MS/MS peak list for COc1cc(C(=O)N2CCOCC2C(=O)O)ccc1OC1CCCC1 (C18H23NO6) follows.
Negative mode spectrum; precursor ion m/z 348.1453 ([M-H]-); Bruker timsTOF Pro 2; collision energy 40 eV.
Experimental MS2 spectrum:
+++, above 30% of base peak: 122.037 [C7H6O2-] 191.107 [C12H15O2-] 235.098 [C13H15O4-]. ++, 5-30%: 107.013 166.027 176.084 [C11H12O2-].
CCS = 188.5
